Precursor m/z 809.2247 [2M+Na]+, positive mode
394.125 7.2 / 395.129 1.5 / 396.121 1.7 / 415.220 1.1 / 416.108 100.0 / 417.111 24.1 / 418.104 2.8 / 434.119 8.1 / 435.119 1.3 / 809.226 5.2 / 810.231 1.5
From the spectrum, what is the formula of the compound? C18H23N3O3S2. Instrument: Bruker timsTOF Pro 2. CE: 20 eV. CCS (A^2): 275.0.
